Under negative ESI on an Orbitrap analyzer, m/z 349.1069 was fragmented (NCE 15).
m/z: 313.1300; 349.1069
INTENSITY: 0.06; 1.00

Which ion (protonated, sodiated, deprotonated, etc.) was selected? [M+Cl]-
Neutral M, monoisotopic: 314.1379
Which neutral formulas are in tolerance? C16H26O2S2 (+0.2 ppm), C16H18N4O3 (-1.2 ppm), C11H27ClN4S2 (+3.0 ppm); 22 CHNOPSFCl formulas within 5 ppm
Formula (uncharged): C16H18N4O3
Peak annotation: 313.1300 C16H17N4O3-
Structure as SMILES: Cc1noc(C)c1CC(=O)NCCn1cc(-c2ccoc2)cn1
